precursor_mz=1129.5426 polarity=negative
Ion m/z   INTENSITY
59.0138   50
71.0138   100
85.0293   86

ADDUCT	[M-H]-
FORMULA	C55H86O24
RDBE	13
CLASS	Lipids and lipid-like molecules > Prenol lipids > Terpene glycosides
SMILES	CC=C(C)C(=O)OC1C(OC(C)=O)C2(CO)C(O)CC3(C)C(=CCC4C5(C)CCC(OC6OC(C(=O)O)C(OC7OC(CO)C(O)C(O)C7O)C(O)C6OC6OC(CO)C(O)C(O)C6O)C(C)(CO)C5CCC43C)C2CC1(C)C
NAME	beta-Escin
MAIN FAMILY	Sapindaceae
INSTRUMENT	Orbitrap ID-X
COLLISION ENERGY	NCE 60
